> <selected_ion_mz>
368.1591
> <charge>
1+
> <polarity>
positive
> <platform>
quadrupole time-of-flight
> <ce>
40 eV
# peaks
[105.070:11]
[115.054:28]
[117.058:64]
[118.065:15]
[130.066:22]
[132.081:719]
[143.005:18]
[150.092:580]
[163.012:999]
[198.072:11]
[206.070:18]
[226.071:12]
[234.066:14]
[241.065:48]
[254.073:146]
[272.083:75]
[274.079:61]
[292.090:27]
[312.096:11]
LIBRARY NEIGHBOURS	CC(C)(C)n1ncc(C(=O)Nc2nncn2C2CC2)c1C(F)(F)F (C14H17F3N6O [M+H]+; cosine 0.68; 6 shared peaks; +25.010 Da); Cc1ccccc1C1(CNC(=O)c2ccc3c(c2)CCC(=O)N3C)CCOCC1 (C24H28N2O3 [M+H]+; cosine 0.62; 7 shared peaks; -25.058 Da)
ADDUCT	[M+H]+
NEUTRAL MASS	367.1508
FORMULA	C18H20F3N3O2
PRECURSOR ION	C18H21F3N3O2+
FRAGMENTS	274.079 C14H10F2N3O+; 272.083 C14H11FN3O2+; 254.073 C11H10F2N3O2+; 163.012 C5H2F3N2O+; 150.092 C9H12NO+; 132.081 C9H10N+; 117.058 C8H7N+
SMILES	CC(C)(C)n1ncc(C(=O)N2CC(CO)c3ccccc32)c1C(F)(F)F
NAME	{1-[1-tert-butyl-5-(trifluoromethyl)-1H-pyrazole-4-carbonyl]-2,3-dihydro-1H-indol-3-yl}methanol
